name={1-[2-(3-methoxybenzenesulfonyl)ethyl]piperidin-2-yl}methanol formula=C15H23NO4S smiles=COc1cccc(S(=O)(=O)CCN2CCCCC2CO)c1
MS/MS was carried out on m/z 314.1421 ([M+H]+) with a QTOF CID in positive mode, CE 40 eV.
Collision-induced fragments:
81.070:87[C6H9+] 84.081:178[C5H10N+] 97.089:82[C6H11N+] 110.097:96[C7H12N+] 124.112:105[C8H14N+] 128.107:999[C7H14NO+] 142.123:235[C8H16NO+]
